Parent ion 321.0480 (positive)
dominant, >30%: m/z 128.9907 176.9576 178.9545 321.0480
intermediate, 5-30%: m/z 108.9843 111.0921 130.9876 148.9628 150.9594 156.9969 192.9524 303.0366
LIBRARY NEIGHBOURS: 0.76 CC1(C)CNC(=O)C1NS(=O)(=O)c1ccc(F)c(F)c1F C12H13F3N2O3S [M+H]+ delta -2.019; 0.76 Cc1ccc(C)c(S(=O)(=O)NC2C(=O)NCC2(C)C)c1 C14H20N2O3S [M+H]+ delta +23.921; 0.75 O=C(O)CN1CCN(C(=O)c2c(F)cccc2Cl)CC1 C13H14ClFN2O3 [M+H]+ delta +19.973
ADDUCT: [M+H]+
NEUTRAL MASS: 320.0398
CANDIDATE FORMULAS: C12H14ClFN2O3S (+3.0 ppm), C10H16ClF3N2S2 (+3.7 ppm), C11H11F3N4S2 (+9.4 ppm), C17H14ClFOS (-9.6 ppm), C12H11ClF2N2O4 (+9.9 ppm); 99 CHNOPSFCl formulas within 10 ppm
FORMULA: C12H14ClFN2O3S
FRAGMENTS: 176.9576 C6H3ClFOS+, 148.9628 C5H3ClFS+, 128.9907 C6H3ClF+
SMILES: CC1(C)CNC(=O)C1NS(=O)(=O)c1ccc(F)c(Cl)c1
INSTRUMENT: Bruker timsTOF Pro 2
COLLISION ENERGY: 20/40/60 eV combined
CCS: 167.5
